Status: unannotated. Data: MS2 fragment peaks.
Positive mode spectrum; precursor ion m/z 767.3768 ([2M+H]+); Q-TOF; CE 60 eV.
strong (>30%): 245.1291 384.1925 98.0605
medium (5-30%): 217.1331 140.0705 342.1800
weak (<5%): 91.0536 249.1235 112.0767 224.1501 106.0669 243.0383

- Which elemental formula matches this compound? C21H25N3O4
- SMILES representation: CC(=O)N1CCC(C(=O)N2CCCC3C(=O)N(Cc4ccccc4)C(=O)C32)C1
